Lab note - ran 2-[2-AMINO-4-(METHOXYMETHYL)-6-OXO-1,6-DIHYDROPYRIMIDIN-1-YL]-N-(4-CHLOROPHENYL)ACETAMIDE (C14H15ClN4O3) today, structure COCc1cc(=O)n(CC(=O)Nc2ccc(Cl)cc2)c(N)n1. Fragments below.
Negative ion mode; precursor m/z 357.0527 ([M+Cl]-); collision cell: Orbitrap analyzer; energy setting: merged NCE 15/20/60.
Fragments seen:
ions = [
    (321.077,18),
    (194.057,100),
    (178.026,3),
    (166.062,4),
    (164.047,4),
    (163.039,3),
    (126.012,7),
    (118.041,11)
]
